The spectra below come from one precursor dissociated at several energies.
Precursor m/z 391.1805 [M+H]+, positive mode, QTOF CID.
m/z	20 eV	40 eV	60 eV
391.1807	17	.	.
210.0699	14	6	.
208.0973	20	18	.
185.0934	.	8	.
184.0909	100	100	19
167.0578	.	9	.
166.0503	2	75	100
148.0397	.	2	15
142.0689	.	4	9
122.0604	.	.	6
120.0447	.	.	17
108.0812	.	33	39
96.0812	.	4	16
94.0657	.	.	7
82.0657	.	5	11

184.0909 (C8H14N3S+) dominates at low energy and 166.0503 (C8H8NO3+) at high energy.
Question: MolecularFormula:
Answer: C19H26N4O3S
Question: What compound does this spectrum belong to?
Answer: propan-2-yl 2,4-dimethyl-5-{[5-(piperidin-4-yl)-1,3-thiazol-2-yl]carbamoyl}-1H-pyrrole-3-carboxylate
Question: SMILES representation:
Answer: Cc1[nH]c(C(=O)Nc2ncc(C3CCNCC3)s2)c(C)c1C(=O)OC(C)C
